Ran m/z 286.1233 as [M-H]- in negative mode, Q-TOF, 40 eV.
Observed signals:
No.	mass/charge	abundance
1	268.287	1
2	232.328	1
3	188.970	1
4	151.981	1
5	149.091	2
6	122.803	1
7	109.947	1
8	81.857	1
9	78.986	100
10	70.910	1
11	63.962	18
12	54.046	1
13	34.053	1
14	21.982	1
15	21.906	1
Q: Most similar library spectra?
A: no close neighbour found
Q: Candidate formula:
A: C12H21N3O3S
Q: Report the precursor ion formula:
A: C12H20N3O3S-
Q: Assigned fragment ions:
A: 78.986 CH3O2S-; 63.962 O2S-
Q: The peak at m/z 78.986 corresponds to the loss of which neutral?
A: C11H17N3O
Q: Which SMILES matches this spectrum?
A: CC(C)c1cc(C(=O)NCC(C)(C)S(C)(=O)=O)n[nH]1
